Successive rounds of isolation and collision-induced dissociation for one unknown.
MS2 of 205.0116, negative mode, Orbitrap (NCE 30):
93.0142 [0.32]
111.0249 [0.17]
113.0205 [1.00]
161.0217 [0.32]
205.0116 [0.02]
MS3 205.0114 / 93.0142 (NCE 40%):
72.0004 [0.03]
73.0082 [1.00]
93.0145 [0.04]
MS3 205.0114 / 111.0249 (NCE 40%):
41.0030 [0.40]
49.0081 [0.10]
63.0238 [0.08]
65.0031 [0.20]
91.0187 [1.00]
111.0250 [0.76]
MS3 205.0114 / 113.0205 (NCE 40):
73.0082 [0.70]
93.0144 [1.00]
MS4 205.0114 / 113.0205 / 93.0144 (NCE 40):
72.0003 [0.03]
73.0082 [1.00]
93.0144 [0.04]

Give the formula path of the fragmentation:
C8H4F3O3-, minus C2H2F2O3 gives C6H2F-
C8H4F3O3-, minus C2F2O2 gives C6H4FO-
C8H4F3O3-, minus C2HFO3 gives C6H3F2-, minus FH gives C6H2F-
ADDUCT	[M-H]-
FORMULA	C8H5F3O3
SMILES	O=C(O)c1cc(F)cc(OC(F)F)c1
NAME	3-(difluoromethoxy)-5-fluorobenzoic acid
